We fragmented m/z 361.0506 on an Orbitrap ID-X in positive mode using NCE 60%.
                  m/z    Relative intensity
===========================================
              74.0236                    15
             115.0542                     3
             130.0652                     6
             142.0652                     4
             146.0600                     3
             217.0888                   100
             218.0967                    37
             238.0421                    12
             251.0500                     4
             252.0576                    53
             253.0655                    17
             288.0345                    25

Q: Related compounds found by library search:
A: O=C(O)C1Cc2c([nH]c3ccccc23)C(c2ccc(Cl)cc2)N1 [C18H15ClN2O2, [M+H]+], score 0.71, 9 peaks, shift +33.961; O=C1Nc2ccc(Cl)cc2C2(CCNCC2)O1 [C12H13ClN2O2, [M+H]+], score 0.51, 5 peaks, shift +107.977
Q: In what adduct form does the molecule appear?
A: [M+H]+
Q: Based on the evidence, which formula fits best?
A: C18H14Cl2N2O2
Q: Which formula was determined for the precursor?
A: C18H15Cl2N2O2+
Q: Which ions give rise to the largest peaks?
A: 288.0345 C16H12Cl2N+; 253.0655 C16H12ClN+; 252.0576 C16H11ClN+; 218.0967 C16H12N+; 217.0888 C16H11N+
Q: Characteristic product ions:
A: 130.0652 = indolylmethyl (quinolinium)
Q: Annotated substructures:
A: carboxylic acid, secondary amine, benzene ring, indole, aryl chloride
Q: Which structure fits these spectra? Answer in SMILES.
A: O=C(O)C1Cc2c([nH]c3ccccc23)C(c2ccc(Cl)cc2Cl)N1
Q: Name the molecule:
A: GNF-Pf-4188
